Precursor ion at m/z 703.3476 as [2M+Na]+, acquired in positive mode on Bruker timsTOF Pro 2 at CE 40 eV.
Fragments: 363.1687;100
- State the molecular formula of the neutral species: C20H24N2O3
- Major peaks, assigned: 363.1687 C20H24N2NaO3+
- Double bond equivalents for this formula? 10
